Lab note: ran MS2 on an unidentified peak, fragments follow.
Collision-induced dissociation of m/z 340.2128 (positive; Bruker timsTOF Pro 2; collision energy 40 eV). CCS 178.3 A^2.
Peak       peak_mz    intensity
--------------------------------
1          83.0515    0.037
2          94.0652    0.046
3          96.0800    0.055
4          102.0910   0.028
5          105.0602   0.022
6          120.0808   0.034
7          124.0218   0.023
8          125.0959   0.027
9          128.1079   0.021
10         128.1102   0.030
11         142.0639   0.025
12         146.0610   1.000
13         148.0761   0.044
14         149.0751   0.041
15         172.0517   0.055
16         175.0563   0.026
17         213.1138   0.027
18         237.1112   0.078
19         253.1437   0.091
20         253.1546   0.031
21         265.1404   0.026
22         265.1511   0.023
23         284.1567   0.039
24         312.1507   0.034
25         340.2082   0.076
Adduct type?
[M+H]+
Uncharged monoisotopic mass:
339.2059
Ion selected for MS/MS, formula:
C19H26N5O+
List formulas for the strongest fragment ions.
96.0800 C6H10N+; 94.0652 C6H8N+; 83.0515 C5H7O+
State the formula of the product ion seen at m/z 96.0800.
C6H10N+
Identify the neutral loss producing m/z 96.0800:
C13H16N4O
Formula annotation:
C19H25N5O
RDBE:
10
Key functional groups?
methoxy; tertiary amine; aniline nitrogen; pyridine; pyrrolidine; pyrimidine
Best-matching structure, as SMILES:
COCCN1CCC(Nc2nc(-c3cccnc3)nc3c2CCC3)C1
